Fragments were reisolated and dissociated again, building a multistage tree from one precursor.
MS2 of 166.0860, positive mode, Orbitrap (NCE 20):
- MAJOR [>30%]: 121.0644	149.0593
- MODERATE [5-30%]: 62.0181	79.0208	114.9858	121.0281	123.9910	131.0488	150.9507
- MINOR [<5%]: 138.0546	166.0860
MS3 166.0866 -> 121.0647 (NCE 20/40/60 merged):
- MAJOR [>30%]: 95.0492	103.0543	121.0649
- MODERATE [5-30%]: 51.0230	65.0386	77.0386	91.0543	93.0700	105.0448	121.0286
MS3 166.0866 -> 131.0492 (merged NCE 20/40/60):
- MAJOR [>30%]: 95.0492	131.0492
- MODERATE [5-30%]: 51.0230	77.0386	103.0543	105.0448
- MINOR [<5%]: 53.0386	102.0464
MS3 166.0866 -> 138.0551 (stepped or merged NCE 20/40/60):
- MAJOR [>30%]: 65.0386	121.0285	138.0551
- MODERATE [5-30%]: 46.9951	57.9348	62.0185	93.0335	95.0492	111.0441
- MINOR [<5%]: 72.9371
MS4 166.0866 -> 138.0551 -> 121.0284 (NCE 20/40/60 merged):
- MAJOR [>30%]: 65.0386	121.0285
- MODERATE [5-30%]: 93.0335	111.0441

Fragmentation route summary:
C9H12NO2+ -(CH3NO)-> C8H9O+
C9H12NO2+ -(H5NO)-> C9H7O+
C9H12NO2+ -(C2H4)-> C7H8NO2+ -(H3N)-> C7H5O2+
Question: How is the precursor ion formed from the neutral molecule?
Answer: [M+H]+
Question: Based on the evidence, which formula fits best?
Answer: C9H11NO2
Question: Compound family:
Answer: Benzoic acids and derivatives
Question: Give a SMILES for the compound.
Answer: c1(C(N)=O)ccccc1OCC
Question: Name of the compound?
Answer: 2-ETHOXYBENZAMIDE
